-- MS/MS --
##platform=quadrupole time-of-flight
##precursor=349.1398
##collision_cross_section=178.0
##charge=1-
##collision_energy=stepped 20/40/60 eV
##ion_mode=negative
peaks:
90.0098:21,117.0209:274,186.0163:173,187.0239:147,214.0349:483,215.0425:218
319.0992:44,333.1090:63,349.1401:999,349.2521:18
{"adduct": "[M-H]-", "formula": "C16H17F3N6", "smiles": "CN(C)c1cccc(CN(C)c2nc(C(F)(F)F)nc3[nH]cnc23)c1"}
